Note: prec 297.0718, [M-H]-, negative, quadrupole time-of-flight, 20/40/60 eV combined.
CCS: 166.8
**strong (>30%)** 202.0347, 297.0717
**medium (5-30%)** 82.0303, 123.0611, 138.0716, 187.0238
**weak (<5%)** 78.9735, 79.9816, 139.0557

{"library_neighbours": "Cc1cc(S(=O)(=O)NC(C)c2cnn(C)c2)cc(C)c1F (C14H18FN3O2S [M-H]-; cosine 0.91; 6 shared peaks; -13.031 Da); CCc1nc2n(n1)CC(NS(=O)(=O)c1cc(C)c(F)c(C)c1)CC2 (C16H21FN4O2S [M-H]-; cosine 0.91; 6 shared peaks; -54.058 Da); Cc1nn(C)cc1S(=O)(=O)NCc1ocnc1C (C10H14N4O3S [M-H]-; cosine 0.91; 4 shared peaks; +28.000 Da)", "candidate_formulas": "C13H15FN2O3S (+1.1 ppm), C9H14N8S2 (+2.7 ppm), C10H13F3N2O5 (+4.8 ppm), C13H15F5S (-8.0 ppm), C10H19O8P (-9.0 ppm); 52 CHNOPSFCl formulas within 10 ppm", "formula": "C13H15FN2O3S", "groups": "sulfonamide, benzene ring, aryl fluoride", "smiles": "Cc1cc(S(=O)(=O)NCc2ocnc2C)cc(C)c1F", "name": "4-fluoro-3,5-dimethyl-N-[(4-methyl-1,3-oxazol-5-yl)methyl]benzene-1-sulfonamide"}
